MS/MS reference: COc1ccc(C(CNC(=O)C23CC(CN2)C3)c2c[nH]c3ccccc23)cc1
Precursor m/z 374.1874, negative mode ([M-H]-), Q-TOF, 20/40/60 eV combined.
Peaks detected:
374.187; 100 | 220.077; 71 | 125.072; 22 | 265.135; 6 | 248.108; 5
Ion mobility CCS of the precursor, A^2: 195.8
